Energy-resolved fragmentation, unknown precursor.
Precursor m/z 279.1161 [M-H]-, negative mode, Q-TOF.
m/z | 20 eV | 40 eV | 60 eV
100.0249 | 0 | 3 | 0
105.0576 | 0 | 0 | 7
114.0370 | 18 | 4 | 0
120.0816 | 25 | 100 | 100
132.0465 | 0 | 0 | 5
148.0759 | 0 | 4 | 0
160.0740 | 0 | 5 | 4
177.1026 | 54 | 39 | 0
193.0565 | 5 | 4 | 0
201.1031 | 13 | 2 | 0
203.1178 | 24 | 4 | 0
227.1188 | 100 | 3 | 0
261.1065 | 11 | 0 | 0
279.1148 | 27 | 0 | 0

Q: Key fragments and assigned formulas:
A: 261.1065 C14H17N2OS-; 203.1178 C12H15N2O-; 201.1031 C12H13N2O-; 177.1026 C10H13N2O-; 120.0816 C8H10N-; 114.0370 C5H8NS-
Q: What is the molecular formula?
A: C14H20N2O2S
Q: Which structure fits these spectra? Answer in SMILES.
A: c1(CC)cccc(NC(=O)CN2CCS(=O)CC2)c1
Q: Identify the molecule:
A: N-(3-ethylphenyl)-2-(1-oxo-1lambda4-thiomorpholin-4-yl)acetamide
